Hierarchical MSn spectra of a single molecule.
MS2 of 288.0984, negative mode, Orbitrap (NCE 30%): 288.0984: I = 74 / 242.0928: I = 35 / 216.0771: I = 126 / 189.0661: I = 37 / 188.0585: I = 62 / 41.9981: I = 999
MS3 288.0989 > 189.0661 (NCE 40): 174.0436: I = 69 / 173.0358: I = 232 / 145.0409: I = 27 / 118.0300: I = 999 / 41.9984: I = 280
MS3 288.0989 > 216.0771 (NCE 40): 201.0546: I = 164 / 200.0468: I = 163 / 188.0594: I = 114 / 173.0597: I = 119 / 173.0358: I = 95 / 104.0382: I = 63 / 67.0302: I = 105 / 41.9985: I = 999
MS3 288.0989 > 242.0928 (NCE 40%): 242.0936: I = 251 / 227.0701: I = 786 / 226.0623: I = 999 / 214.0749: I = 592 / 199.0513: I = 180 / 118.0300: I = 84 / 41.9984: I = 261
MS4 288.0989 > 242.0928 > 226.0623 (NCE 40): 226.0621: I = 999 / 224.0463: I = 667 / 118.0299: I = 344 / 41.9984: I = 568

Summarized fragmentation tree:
C14H14N3O4- -(C4H5NO2)-> C10H9N2O2-
C14H14N3O4- -(C3H4O2)-> C11H10N3O2-
C14H14N3O4- -(CH2O2)-> C13H12N3O2- -(CH4)-> C12H8N3O2-
{"adduct": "[M-H]-", "formula": "C14H15N3O4", "smiles": "COc1cccc(-c2noc(N3CCCC3C(=O)O)n2)c1"}
